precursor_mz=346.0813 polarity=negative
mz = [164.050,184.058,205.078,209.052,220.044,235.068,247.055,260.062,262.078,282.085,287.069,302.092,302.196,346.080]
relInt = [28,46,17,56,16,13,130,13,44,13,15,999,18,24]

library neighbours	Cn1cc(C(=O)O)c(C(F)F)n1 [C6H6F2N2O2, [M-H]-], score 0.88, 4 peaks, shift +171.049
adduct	[M-H]-
neutral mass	347.0882
candidate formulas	C17H12F3N3O2 (+1.2 ppm), C22H15ClFN (+2.5 ppm), C16H17ClF3NO2 (-4.1 ppm), C16H18N3O2PS (+8.2 ppm), C8H16ClF2N7O4 (-10.0 ppm); 91 CHNOPSFCl formulas within 10 ppm
formula	C17H12F3N3O2
precursor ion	C17H11F3N3O2-
neutral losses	CO2 (carbon dioxide) to 302.092
smiles	Cn1cc(C=Cc2cc(C(=O)O)c3ccc(F)cc3n2)c(C(F)F)n1
instrument	Bruker timsTOF Pro 2
collision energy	20/40/60 eV combined
ccs	188.0
